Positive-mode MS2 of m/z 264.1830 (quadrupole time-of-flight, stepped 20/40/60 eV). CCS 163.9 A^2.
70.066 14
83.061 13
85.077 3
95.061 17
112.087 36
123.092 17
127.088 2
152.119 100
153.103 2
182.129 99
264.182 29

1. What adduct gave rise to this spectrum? [M+H]+
2. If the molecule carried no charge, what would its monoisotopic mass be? 263.1746
3. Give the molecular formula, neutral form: C13H21N5O
4. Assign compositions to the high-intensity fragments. 182.129 C9H16N3O+, 152.119 C8H14N3+, 123.092 C7H11N2+, 112.087 C5H10N3+, 95.061 C5H7N2+, 85.077 C4H9N2+, 83.061 C4H7N2+, 70.066 C4H8N+
5. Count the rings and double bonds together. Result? 6
6. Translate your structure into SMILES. CCCc1nc(CNC(C)Cn2cc(C)cn2)no1
